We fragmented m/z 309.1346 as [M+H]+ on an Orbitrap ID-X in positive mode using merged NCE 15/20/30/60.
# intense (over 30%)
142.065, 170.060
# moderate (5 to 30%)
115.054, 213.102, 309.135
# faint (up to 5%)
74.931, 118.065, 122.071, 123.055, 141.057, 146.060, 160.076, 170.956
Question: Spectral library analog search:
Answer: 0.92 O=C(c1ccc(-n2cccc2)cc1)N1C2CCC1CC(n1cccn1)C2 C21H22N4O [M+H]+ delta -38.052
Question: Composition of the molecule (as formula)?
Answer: C17H16N4O2
Question: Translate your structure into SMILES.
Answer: O=C(NCCn1ncccc1=O)c1ccc(-n2cccc2)cc1
